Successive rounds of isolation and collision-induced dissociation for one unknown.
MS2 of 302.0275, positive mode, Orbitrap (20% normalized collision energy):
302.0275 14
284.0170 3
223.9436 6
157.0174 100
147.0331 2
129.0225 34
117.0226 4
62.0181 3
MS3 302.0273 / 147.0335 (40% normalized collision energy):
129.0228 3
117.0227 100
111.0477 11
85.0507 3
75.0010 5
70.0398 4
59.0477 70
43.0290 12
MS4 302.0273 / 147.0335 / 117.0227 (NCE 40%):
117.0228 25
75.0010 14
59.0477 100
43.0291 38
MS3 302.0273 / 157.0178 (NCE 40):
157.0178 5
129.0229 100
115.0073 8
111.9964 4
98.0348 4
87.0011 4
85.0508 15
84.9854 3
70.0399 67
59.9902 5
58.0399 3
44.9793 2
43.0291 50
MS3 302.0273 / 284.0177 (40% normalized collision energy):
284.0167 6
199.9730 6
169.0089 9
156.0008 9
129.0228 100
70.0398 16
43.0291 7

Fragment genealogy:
C10H10ClFN5OS+, minus C6H5ClFN gives C4H5N4OS+
C10H10ClFN5OS+, minus H2O gives C10H8ClFN5S+
Adduct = [M+H]+
Formula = C10H9ClFN5OS
Class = Anilides
Smiles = Nc1nc(SCC(=O)Nc2ccc(F)c(Cl)c2)n[nH]1
